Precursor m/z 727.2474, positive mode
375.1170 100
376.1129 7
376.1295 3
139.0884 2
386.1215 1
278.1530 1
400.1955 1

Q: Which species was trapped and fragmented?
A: [2M+Na]+
Q: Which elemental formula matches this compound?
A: C17H16N6O3
Q: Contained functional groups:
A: amide, nitro, pyridine, pyrazole
Q: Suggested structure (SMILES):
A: Cc1cc(C)n(-c2ccc(NC(=O)c3cc([N+](=O)[O-])cnc3C)cn2)n1
Q: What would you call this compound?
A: N-[6-(3,5-dimethyl-1H-pyrazol-1-yl)pyridin-3-yl]-2-methyl-5-nitropyridine-3-carboxamide
Q: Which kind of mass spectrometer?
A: Bruker timsTOF Pro 2
Q: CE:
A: 40 eV
Q: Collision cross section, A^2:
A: 266.9
